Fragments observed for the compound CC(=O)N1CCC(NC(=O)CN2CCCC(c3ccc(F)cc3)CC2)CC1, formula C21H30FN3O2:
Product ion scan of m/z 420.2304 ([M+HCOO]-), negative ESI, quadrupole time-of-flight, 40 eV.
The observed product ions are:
[374.225]=418 (C21H29FN3O2-)
[332.214]=1000 (C19H27FN3O-)
[156.113]=78 (C7H14N3O-)
CCS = 203.8
